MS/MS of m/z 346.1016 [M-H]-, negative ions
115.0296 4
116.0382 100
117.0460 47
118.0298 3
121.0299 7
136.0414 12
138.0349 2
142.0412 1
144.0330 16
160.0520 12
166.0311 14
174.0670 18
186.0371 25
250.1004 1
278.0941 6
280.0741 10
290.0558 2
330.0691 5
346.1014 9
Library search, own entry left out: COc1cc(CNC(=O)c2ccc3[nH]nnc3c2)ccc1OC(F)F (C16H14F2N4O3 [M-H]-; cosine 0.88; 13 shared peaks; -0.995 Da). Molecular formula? C17H15F2N3O3. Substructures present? amide; methoxy; benzene ring; imidazole. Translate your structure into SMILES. COc1cc(CNC(=O)c2ccc3[nH]cnc3c2)ccc1OC(F)F. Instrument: Bruker timsTOF Pro 2. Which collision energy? 40 eV. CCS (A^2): 183.2.
